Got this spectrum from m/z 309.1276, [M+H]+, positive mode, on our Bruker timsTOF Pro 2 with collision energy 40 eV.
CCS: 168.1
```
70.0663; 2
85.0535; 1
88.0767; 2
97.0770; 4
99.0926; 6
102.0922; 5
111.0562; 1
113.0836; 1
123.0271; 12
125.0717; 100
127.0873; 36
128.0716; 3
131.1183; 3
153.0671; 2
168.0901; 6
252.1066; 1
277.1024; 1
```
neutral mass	308.1195
formula	C15H20N2O3S
fragments	127.0873 C6H11N2O+, 125.0717 C6H9N2O+, 123.0271 C7H7S+
smiles	COCCN1CCN(C(=O)CSc2ccccc2)CC1=O
name	1-(2-methoxyethyl)-4-[2-(phenylsulfanyl)acetyl]piperazin-2-one
